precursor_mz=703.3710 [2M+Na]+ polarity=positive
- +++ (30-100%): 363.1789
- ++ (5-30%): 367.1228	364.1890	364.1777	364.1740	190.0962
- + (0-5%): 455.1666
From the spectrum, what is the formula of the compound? C19H24N4O2. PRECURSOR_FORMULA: C38H48N8NaO4+. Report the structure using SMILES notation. O=C(NCc1ccc(C2CC2)cc1)Nc1ccnn1CC1CCOC1. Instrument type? Bruker timsTOF Pro 2. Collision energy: 60 eV. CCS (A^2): 262.9.
